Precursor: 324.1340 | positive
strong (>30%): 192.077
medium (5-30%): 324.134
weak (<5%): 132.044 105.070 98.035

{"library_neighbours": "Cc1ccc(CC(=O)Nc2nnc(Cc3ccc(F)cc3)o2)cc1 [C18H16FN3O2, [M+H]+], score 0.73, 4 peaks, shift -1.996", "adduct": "[M+H]+", "candidate_formulas": "C18H17N3O3 (-0.8 ppm), C15H21ClF3NO (+1.1 ppm), C9H19FN7O3P (-1.2 ppm), C11H17N9OS (-3.0 ppm), C13H26ClN3S2 (+3.3 ppm); 21 CHNOPSFCl formulas within 5 ppm", "formula": "C18H17N3O3", "precursor_ion": "C18H18N3O3+", "fragments": "192.077 C9H10N3O2+", "rdbe": "12", "smiles": "O=C(CCc1ccccc1)Nc1nnc(COc2ccccc2)o1", "instrument": "Orbitrap ID-X", "collision_energy": "NCE 15"}
